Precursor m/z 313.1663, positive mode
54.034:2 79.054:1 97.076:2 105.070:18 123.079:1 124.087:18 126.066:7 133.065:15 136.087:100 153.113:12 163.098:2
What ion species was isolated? [M+H]+. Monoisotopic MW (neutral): 312.1586. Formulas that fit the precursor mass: C9H22ClFN8O (+0.4 ppm), C17H20N4O2 (+1.3 ppm), C14H24ClF3N2 (+3.2 ppm); 15 CHNOPSFCl formulas within 5 ppm. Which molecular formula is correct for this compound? C17H20N4O2. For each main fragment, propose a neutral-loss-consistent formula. 153.113 C7H13N4+; 136.087 C7H10N3+; 133.065 C9H9O+; 124.087 C6H10N3+; 105.070 C8H9+. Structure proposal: O=C(NCCc1nnc2n1CCC2)C1CCOc2ccccc21. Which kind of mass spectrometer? Orbitrap ID-X. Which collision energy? NCE 60.
